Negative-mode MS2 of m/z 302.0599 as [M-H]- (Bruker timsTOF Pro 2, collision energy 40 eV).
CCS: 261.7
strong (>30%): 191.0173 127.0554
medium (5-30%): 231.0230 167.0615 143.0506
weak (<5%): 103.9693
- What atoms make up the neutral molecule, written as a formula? C14H13N3O3S
- Calculated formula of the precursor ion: C14H12N3O3S-
- Structural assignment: CCc1nc(NS(=O)(=O)c2ccc3ccccc3c2)no1
